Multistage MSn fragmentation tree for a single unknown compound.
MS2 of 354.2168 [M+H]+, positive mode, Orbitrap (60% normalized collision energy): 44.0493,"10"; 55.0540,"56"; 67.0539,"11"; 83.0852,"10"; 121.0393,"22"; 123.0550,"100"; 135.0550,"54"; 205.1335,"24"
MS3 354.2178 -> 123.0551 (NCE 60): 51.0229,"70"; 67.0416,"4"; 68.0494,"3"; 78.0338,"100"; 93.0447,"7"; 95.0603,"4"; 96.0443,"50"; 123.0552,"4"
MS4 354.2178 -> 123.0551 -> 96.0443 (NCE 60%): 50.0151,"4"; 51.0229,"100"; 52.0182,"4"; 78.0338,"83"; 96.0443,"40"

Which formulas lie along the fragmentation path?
C21H28N3O2+ -(C15H21NO)-> C6H7N2O+ -(CHN)-> C5H6NO+
Question: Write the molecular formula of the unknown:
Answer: C21H27N3O2
Question: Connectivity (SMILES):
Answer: CCC(CC)(CO)CNc1ncccc1C(=O)N1CCc2ccccc21
